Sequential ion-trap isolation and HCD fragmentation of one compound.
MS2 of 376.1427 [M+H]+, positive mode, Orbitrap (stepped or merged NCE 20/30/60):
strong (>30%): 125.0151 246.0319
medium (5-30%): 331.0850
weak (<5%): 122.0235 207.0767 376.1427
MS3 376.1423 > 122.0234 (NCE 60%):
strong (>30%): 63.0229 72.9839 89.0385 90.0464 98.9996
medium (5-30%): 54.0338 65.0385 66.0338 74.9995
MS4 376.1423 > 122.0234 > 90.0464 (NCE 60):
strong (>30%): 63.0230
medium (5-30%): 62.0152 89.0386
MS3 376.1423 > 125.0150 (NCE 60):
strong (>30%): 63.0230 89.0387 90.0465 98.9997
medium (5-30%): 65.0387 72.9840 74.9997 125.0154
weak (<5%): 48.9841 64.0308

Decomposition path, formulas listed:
C19H23ClN3O3+ -(C13H19ClN2O)-> C6H4NO2+
C19H23ClN3O3+ -(C12H17N3O3)-> C7H6Cl+
1. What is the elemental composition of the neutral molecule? C19H22ClN3O3
2. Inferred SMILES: c1ccc(Cl)c(Cn2cc(C(=O)N(CC)CC(=O)N(C)C)ccc2=O)c1
